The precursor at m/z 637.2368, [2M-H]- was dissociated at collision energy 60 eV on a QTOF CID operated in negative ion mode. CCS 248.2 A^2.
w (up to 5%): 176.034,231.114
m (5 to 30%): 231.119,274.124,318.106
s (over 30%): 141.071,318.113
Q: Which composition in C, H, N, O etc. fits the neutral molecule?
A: C20H17NO3
Q: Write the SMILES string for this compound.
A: O=C(Cc1cccc2ccccc12)NCc1ccc(C(=O)O)cc1
